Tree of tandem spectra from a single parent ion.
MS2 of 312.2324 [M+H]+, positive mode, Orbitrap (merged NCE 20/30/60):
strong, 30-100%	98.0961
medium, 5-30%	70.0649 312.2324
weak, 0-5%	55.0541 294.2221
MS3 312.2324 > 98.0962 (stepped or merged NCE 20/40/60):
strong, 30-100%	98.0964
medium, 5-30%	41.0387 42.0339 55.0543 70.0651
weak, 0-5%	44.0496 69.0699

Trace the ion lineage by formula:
C21H30NO+ -(C15H18O)-> C6H12N+
Identify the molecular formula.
C21H29NO
Any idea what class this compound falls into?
Amines
Translate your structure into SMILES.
OC(CCN1CCCCC1)(c1ccccc1)C1CC2C=CC1C2
Give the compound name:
biperiden
